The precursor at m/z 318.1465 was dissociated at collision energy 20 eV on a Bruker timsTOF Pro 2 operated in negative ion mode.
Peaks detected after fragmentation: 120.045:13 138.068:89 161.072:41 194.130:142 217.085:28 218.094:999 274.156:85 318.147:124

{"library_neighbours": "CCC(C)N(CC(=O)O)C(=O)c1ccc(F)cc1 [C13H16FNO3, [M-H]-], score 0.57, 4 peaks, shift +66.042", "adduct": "[M-H]-", "candidate_formulas": "C16H21N3O4 (+1.8 ppm), C10H23F2N3O6 (-5.4 ppm), C7H20F3N9S (+7.3 ppm), C16H22ClN5 (-8.1 ppm); 30 CHNOPSFCl formulas within 10 ppm", "formula": "C16H21N3O4", "smiles": "Cc1cc(C(=O)N(C)Cc2ccc(C(=O)O)o2)nn1C(C)(C)C", "name": "5-{[1-(1-tert-butyl-5-methyl-1H-pyrazol-3-yl)-N-methylformamido]methyl}furan-2-carboxylic acid"}
